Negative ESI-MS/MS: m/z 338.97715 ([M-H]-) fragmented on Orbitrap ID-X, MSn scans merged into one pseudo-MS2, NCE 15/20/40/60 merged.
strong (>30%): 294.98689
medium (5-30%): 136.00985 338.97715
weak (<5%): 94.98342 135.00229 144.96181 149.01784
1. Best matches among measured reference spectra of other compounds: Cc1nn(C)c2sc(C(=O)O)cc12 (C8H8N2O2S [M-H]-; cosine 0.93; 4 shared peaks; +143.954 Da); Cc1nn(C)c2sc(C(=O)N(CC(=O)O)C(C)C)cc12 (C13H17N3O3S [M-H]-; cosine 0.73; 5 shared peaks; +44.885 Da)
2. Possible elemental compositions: C14H10Cl2N2O2S (+1.2 ppm), C10H9ClO11 (+3.2 ppm), C12H15Cl2O3PS (-3.6 ppm); 63 CHNOPSFCl formulas within 5 ppm
3. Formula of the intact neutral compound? C14H10Cl2N2O2S
4. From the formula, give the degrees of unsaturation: 10
5. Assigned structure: Cc1nn(Cc2ccc(Cl)cc2Cl)c2sc(C(=O)O)cc12
